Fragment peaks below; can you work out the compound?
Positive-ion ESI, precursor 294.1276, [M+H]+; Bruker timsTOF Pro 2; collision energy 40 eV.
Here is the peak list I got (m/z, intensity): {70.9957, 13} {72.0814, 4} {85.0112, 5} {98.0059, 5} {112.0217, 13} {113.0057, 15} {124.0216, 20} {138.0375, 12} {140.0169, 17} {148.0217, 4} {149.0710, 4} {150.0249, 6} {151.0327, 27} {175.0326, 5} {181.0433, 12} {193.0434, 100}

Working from [M+H]+: M = 294.1276 - 1.0073 = 293.1203 Da.
28 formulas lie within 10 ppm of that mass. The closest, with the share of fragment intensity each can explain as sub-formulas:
C14H19N3O2S +1.8 ppm, 94%
C13H21ClFNO3 +3.2 ppm, 45%
C9H20ClN7S +4.7 ppm, 66%
Since C14H19N3O2S explains more fragment intensity than any rival, it was chosen (+1.8 ppm, RDBE 7).
Subformula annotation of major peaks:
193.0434 C9H9N2OS+, loss of C5H11NO
181.0433 C8H9N2OS+, loss of C6H11NO
151.0327 C7H7N2S+, loss of C7H13NO2
150.0249 C7H6N2S+, loss of C7H14NO2
112.0217 C5H6NS+, loss of C9H14N2O2
Portions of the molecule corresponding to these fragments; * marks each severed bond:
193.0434 *CCc1nc(-c2cnoc2C)cs1
181.0433 *Cc1nc(-c2cnoc2C)cs1
112.0217 *CCc1nc(*)cs1
Compound: CC(=O)N(CCc1nc(-c2cnoc2C)cs1)C(C)C; Formula: C14H19N3O2S
